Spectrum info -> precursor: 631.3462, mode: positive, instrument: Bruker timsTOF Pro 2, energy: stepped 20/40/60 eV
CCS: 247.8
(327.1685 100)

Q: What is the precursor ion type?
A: [2M+Na]+
Q: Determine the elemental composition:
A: C17H24N2O3
Q: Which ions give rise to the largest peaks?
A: 327.1685 C17H24N2NaO3+
